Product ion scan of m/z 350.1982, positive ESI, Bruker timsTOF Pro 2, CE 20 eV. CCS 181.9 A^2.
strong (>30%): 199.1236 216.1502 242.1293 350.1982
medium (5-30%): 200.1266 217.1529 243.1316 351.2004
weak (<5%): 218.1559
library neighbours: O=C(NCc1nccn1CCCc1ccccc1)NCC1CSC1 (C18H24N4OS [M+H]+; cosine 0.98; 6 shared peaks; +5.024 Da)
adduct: [M+H]+
candidate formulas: C14H28ClF4N3 (+0.4 ppm), C20H23N5O (+1.9 ppm), C15H29FN3O3P (-6.1 ppm), C14H28ClN5O3 (+8.2 ppm), C18H33Cl2NO (-8.6 ppm); 29 CHNOPSFCl formulas within 10 ppm
formula: C20H23N5O
fragments: 242.1293 C14H16N3O+; 216.1502 C13H18N3+; 199.1236 C13H15N2+
smiles: O=C(NCc1cccnc1)NCc1nccn1CCCc1ccccc1
